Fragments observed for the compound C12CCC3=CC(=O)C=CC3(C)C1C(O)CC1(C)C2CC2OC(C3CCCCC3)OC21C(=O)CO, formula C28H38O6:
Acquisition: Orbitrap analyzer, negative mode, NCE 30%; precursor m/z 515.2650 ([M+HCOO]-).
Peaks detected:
44.9978 = 100 (CHO2-)
339.1584 = 38
357.1690 = 57 (C21H25O5-)
